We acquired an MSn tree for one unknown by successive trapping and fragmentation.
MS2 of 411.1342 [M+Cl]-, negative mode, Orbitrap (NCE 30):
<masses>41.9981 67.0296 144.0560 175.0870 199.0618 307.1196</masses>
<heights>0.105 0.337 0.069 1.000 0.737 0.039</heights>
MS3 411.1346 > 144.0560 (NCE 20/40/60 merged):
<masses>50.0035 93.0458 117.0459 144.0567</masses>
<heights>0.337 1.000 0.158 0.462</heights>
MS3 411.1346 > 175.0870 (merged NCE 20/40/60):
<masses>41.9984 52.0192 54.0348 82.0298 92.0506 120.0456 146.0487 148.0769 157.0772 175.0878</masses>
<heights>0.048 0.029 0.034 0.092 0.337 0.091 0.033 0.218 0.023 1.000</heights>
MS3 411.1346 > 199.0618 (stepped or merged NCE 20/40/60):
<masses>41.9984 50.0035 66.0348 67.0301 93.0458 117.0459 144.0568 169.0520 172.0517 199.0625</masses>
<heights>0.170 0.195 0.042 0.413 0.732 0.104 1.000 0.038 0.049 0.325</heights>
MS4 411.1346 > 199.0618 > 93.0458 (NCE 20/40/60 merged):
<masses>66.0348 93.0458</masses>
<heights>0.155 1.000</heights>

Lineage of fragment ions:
C20H20ClN6O2- -(C12H14ClN3O2)-> C8H6N3-
C20H20ClN6O2- -(C10H9ClN4O)-> C10H11N2O-
C20H20ClN6O2- -(C10H13ClN2O)-> C10H7N4O-
Formula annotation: C20H20N6O2
Assigned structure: O=C(NCc1cccnc1-n1ccnc1)Nc1cccc(C(=O)NC2CC2)c1
